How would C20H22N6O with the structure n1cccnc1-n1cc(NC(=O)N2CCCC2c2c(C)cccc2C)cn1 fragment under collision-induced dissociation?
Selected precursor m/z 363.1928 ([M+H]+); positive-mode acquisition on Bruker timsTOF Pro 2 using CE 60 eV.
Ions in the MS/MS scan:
#Product m/z|INTENSITY|Annotation
70.0661|0.62|C4H8N+
79.0299|0.74|C4H3N2+
105.0451|0.21|
105.0704|0.21|C8H9+
106.0403|0.88|
118.0530|0.27|
129.0705|0.40|C10H9+
132.0563|0.48|
133.0511|0.50|C6H5N4+
144.0939|0.36|C11H12+
161.0457|0.45|
188.0571|1.00|C8H6N5O+
